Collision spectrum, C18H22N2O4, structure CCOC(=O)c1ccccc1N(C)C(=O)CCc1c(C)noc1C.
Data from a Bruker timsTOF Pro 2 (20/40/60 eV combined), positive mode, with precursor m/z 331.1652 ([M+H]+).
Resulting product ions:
[134.061] 999
[180.103] 625
[110.060] 355
[285.124] 214
[68.050] 150
[106.066] 119
[116.050] 117
[91.054] 83
[331.165] 67
[77.039] 58
[79.054] 44
CCS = 174.4
